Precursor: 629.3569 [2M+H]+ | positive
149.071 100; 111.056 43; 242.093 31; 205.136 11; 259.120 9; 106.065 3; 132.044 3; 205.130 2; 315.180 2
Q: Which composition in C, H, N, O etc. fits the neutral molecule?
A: C17H22N4O2
Q: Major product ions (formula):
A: 259.120 C13H15N4O2+, 242.093 C13H12N3O2+, 205.136 C12H17N2O+, 149.071 C8H9N2O+, 111.056 C5H7N2O+
Q: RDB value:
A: 9
Q: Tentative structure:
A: CC(C)(C)NC(=O)c1ccc(NCc2nnc(C3CC3)o2)cc1
Q: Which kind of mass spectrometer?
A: Bruker timsTOF Pro 2
Q: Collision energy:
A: 60 eV
Q: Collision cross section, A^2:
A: 250.1
